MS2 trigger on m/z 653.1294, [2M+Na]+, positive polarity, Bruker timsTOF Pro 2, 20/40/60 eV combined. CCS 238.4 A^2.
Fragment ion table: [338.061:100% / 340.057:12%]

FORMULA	C14H18ClNO3S
